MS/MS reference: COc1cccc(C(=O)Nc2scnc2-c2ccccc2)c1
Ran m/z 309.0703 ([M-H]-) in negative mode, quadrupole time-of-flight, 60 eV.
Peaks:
peak_mz | intensity (%)
92.026 | 20
141.046 | 64
147.014 | 18
173.018 | 100
174.025 | 79
204.068 | 36
232.063 | 51
261.064 | 21
Collision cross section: 171.0
